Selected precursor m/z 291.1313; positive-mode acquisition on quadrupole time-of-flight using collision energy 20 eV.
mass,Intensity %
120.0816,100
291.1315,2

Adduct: [M+H]+
Neutral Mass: 290.1231
Formula: C16H16F2N2O
Smiles: CN(C(=O)C(N)Cc1ccccc1)c1ccc(F)c(F)c1
